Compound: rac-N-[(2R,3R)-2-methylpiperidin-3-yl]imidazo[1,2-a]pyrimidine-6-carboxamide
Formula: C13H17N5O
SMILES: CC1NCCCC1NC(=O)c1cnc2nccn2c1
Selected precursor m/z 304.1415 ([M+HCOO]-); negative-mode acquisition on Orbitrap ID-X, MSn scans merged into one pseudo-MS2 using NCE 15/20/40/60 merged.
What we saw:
peaks:
  118.0411: 1000  # C6H4N3-
  258.1361: 477  # C13H16N5O-
  92.0254: 419
  44.9977: 98
  91.0301: 40
  40.0191: 32  # C2H2N-
  139.0878: 26  # C7H11N2O-
